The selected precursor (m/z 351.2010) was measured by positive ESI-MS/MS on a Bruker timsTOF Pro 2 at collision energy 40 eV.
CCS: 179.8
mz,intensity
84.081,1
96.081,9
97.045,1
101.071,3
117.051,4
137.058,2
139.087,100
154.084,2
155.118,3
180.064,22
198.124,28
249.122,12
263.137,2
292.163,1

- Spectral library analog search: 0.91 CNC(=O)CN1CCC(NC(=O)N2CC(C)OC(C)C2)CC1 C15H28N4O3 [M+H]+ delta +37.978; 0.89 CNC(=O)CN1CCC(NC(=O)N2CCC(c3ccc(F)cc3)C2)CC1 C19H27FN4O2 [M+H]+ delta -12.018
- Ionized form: [M+H]+
- Possible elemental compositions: C8H25F3N10S (+0.2 ppm), C15H25F3N4O2 (+2.2 ppm), C18H22N8 (-8.6 ppm); 37 CHNOPSFCl formulas within 10 ppm
- From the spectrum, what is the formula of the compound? C15H25F3N4O2
- Label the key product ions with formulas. 249.122 C11H16F3N2O+; 198.124 C9H16N3O2+; 180.064 C7H9F3NO+
- Structure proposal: CNC(=O)CN1CCC(NC(=O)N2CCCC(C(F)(F)F)C2)CC1
- Name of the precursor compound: N-{1-[(methylcarbamoyl)methyl]piperidin-4-yl}-3-(trifluoromethyl)piperidine-1-carboxamide
